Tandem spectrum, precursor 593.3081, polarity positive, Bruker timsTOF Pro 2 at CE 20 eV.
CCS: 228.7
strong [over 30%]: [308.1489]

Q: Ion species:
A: [2M+Na]+
Q: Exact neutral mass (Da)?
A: 285.1590
Q: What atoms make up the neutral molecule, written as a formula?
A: C15H19N5O
Q: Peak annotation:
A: 308.1489 C15H19N5NaO+
